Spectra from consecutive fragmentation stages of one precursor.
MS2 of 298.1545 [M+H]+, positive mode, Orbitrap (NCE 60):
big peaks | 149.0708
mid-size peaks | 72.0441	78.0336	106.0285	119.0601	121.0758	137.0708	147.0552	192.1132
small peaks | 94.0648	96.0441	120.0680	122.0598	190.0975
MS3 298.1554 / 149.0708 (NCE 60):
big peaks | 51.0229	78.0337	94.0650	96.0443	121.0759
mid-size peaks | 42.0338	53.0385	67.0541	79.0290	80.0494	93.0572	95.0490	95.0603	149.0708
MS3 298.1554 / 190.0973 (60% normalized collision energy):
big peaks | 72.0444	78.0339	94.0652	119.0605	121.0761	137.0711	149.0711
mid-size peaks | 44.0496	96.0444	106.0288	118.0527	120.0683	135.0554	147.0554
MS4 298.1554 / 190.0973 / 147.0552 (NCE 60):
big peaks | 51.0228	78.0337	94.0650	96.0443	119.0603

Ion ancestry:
C17H20N3O2+, minus C9H11NO gives C8H9N2O+
C17H20N3O2+, minus C7H8O gives C10H12N3O+, minus C2H5N gives C8H7N2O+
FORMULA	C17H19N3O2
SMILES	CN(C)C(=O)c1ccc(N2CCOc3ccccc3C2)nc1
